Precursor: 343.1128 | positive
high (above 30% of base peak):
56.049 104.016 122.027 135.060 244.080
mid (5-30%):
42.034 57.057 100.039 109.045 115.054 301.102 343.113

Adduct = [M+H]+
Formula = C15H19FN2O4S
Rdbe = 7
Groups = amide; sulfone; benzene ring; aryl fluoride
Smiles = N1(C(=O)CNC(C)=O)CCC(c2ccccc2F)S(=O)(=O)CC1
Instrument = Orbitrap ID-X, MSn scans merged into one pseudo-MS2
Collision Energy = stepped or merged NCE 15/20/40/60
